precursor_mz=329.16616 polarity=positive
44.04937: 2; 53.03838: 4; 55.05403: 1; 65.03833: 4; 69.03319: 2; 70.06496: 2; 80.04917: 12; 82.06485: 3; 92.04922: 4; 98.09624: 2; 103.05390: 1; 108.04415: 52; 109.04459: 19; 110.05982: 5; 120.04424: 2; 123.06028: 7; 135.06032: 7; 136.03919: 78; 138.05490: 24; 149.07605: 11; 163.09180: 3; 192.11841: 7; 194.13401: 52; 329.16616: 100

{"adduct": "[M+H]+", "formula": "C19H21FN2O2", "fragments": "194.13401 C12H17FN+; 149.07605 C10H10F+; 138.05490 C7H8NO2+; 136.03919 C7H6NO2+; 123.06028 C8H8F+; 109.04459 C7H6F+; 108.04415 C6H6NO+; 80.04917 C5H6N+", "diagnostic_ions": "109.04459 = fluorobenzyl", "smiles": "Cc1cc(=O)[nH]cc1C(=O)N1CCCC(c2ccc(F)cc2)CC1", "instrument": "Orbitrap ID-X", "collision_energy": "NCE 20/45/60 merged"}
